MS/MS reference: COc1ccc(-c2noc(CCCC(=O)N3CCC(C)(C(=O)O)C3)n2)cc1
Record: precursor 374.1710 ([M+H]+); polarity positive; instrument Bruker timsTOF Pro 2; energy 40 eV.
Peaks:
84.0820:0.05 = C5H10N+
128.0708:0.05 = C6H10NO2+
130.0873:0.02 = C6H12NO2+
198.1132:1.00 = C10H16NO3+
226.1075:0.10
